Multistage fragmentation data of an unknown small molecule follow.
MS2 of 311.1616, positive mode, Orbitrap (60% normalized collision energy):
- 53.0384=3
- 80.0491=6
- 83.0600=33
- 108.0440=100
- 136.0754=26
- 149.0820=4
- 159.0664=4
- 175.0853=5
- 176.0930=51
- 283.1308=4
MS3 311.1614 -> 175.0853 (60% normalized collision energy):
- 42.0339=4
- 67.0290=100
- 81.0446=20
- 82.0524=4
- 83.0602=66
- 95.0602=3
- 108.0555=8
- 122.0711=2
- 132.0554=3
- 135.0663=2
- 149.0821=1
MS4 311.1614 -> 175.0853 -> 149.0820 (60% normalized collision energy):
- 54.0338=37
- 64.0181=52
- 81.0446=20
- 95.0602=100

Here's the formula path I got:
C16H19N6O+ -(C8H10NO)-> C8H9N5+ -(CN)-> C7H9N4+
Question: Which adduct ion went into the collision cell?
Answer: [M+H]+
Question: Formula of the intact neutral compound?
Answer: C16H18N6O
Question: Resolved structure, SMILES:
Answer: CCOc1ccc(CNc2cc(-n3ccnc3C)ncn2)cn1
Question: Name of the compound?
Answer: N-[(6-ethoxypyridin-3-yl)methyl]-6-(2-methyl-1H-imidazol-1-yl)pyrimidin-4-amine
